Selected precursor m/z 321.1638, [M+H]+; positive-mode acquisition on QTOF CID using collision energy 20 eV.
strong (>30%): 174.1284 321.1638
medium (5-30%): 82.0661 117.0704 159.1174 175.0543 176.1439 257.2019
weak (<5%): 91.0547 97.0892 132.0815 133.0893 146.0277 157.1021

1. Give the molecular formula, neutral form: C17H24N2O2S
2. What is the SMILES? CC1CN(S(=O)(=O)CCCCC#N)CCC1c1ccccc1
